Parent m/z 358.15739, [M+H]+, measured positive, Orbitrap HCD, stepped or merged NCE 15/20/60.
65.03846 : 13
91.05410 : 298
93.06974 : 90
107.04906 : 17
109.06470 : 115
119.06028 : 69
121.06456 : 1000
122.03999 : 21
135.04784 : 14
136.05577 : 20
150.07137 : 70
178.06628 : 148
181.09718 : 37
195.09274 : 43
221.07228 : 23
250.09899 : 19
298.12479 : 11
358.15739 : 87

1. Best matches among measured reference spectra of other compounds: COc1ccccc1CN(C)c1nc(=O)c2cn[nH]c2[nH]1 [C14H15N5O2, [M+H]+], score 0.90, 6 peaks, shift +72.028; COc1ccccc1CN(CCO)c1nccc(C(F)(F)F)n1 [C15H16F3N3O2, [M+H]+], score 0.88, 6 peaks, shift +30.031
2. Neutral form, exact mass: 357.1489
3. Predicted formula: C19H20FN3O3
4. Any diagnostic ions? 91.05410 = benzyl/tropylium
5. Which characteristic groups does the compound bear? lactam; methoxy; urea; benzene ring; aryl fluoride
6. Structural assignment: C1(=O)CC(NC(=O)NCc2ccccc2OC)CN1c1cccc(F)c1
